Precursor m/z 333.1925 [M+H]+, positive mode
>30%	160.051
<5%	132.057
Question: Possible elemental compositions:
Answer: C17H24N4O3 (+1.2 ppm), C14H28ClF3N2O (+3.0 ppm), C11H25N8O2P (+4.3 ppm); 26 CHNOPSFCl formulas within 10 ppm
Question: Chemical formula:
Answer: C17H24N4O3
Question: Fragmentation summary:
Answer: 160.051 C8H6N3O+
Question: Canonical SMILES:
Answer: Cc1ccn2ncc(C(=O)NCC(C)(C)C3(O)CCOCC3)c2n1
Question: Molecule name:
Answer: N-[2-(4-hydroxyoxan-4-yl)-2-methylpropyl]-5-methylpyrazolo[1,5-a]pyrimidine-3-carboxamide
Question: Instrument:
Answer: Bruker timsTOF Pro 2
Question: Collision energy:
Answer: 40 eV
Question: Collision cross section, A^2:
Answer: 180.6
